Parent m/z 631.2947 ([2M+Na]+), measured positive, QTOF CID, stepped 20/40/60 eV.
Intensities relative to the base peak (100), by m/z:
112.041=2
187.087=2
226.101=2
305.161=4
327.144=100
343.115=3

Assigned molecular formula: C15H20N4O3. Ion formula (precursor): C30H40N8NaO6+. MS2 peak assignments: 327.144 C15H20N4NaO3+. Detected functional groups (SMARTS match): alcohol, urea, benzene ring. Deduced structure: CC(O)CNC(=O)NCC(C)c1nc(-c2ccccc2)no1.
